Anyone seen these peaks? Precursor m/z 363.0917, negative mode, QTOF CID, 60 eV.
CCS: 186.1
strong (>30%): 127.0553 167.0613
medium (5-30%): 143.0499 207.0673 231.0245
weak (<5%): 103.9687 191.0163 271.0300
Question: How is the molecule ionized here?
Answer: [M-H]-
Question: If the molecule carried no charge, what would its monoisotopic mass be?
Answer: 364.0994
Question: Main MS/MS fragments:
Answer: 271.0300 C12H7N4O2S-; 191.0163 C10H7O2S-; 127.0553 C10H7-
Question: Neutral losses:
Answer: C7H8 (toluene) to 271.0300
Question: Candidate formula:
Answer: C19H16N4O2S
Question: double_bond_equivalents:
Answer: 14
Question: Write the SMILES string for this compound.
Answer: O=S(=O)(Nc1nncn1Cc1ccccc1)c1cccc2ccccc12
